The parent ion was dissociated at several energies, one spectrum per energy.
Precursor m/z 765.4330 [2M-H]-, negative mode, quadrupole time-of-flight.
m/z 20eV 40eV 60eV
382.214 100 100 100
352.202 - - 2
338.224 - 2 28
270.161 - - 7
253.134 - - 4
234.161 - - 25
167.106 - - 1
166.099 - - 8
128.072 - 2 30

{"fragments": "382.214 C22H28N3O3-, 338.224 C21H28N3O-, 234.161 C13H20N3O-, 128.072 C6H10NO2-", "formula": "C22H29N3O3", "smiles": "c1(CCC(=O)N2CCC(C)(C(=O)O)C2)c(C)nn(Cc2ccc(C)cc2)c1C"}
